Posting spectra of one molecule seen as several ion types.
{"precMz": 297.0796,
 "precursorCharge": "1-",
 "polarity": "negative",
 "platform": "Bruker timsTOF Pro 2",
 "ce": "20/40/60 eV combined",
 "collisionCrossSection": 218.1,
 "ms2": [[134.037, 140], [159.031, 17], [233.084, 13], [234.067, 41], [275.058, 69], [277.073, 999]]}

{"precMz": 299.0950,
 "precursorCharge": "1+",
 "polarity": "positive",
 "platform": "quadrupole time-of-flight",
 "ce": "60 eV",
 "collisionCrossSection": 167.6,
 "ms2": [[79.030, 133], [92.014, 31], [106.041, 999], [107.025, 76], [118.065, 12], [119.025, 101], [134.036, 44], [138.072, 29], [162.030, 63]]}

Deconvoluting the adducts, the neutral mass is 298.0869 from 297.0796 as [M-H]-; 298.0877 from 299.0950 as [M+H]+.
1. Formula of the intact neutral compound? C15H11FN4O2
2. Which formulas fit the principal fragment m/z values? from the [M-H]- precursor, 277.073 C15H9N4O2-
3. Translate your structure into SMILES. O=C(c1ccnc2[nH]c(O)nc12)N1CCc2cccc(F)c21
4. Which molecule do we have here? 7-(7-fluoro-2,3-dihydro-1H-indole-1-carbonyl)-3H-imidazo[4,5-b]pyridin-2-ol
